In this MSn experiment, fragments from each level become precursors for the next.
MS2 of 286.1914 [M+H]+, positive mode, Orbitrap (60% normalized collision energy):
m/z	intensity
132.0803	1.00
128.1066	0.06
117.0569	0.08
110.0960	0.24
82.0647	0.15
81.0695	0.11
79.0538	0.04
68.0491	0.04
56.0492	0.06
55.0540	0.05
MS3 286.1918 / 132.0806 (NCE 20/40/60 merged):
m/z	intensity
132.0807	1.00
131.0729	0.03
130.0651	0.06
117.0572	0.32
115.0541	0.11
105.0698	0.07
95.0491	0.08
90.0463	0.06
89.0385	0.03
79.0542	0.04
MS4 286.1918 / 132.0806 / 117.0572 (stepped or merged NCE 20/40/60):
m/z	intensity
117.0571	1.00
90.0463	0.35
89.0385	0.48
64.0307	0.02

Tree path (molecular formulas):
C17H24N3O+, minus C8H14N2O gives C9H10N+, minus CH3 gives C8H7N+
FORMULA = C17H23N3O
SMILES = O=C(NC1CN2CCC1CC2)C1CCNc2ccccc21
